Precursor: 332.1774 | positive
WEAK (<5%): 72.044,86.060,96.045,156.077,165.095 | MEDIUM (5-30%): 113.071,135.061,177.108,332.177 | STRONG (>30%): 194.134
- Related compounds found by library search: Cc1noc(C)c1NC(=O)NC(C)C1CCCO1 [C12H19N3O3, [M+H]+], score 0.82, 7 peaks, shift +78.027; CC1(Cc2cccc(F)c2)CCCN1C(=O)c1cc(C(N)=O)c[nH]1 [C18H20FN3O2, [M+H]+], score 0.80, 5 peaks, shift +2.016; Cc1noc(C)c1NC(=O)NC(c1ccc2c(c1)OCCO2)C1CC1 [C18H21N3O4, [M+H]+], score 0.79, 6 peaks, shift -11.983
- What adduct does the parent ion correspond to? [M+H]+
- Candidate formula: C18H22FN3O2
- Identify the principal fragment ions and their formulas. 194.134 C12H17FN+; 177.108 C12H14F+; 156.077 C6H10N3O2+; 135.061 C9H8F+; 113.071 C5H9N2O+
- Canonical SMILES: Cc1noc(C)c1NC(=O)NC1(C(C)(C)c2ccc(F)cc2)CC1
- Instrument: Bruker timsTOF Pro 2
- CE: 20 eV
- Collision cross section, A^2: 174.5
